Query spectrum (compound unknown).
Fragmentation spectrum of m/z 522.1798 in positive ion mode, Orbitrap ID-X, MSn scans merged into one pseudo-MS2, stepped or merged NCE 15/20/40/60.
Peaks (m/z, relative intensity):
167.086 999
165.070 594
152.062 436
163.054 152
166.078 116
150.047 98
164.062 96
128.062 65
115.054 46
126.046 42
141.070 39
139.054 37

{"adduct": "[M+H]+", "formula": "C28H28ClN3O5", "smiles": "C(OCC(=O)Nc1ccc(Cl)cc1C(=O)O)C(=O)N1CCN(C(c2ccccc2)c2ccccc2)CC1"}
